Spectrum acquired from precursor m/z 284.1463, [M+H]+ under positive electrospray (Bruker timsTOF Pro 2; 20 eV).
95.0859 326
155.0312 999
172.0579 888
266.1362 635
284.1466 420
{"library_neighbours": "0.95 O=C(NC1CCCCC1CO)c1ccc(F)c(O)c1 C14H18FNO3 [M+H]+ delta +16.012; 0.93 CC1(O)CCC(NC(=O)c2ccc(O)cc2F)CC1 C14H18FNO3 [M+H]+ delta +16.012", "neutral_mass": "283.1384", "formula": "C15H19F2NO2", "fragments": "266.1362 C15H18F2NO+, 172.0579 C8H8F2NO+, 155.0312 C8H5F2O+", "neutral_losses": "H2O (water) to 266.1362", "rdbe": "6", "smiles": "C1(NC(=O)c2cc(C)c(F)cc2F)CCCC1(C)CO", "name": "2,4-difluoro-N-[2-(hydroxymethyl)-2-methylcyclopentyl]-5-methylbenzamide"}
